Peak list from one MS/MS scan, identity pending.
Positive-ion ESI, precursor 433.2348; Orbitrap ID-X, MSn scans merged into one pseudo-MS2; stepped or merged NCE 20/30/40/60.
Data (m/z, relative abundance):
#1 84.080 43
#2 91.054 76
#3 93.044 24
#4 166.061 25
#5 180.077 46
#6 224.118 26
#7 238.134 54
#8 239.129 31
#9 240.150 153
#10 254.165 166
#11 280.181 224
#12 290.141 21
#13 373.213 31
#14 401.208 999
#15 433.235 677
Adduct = [M+H]+
Formula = C24H28N6O2
Smiles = COC(=O)c1cnc(N2CCN(c3nnc(Cc4ccccc4)c(C)c3C)CC2C)cn1
